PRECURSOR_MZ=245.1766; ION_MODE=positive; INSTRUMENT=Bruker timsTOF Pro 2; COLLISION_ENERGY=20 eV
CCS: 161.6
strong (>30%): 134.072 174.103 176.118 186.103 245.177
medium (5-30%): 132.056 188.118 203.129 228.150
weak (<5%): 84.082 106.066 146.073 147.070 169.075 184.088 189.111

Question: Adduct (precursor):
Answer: [M+H]+
Question: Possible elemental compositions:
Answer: C14H20N4 (+2.2 ppm), C11H21FN4O (-2.5 ppm), C13H25ClN2 (-5.3 ppm), C13H24O4 (+7.6 ppm)
Question: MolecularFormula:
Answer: C14H20N4
Question: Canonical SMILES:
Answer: C=C(C)CNCc1cnc2c(cnn2C(C)C)c1
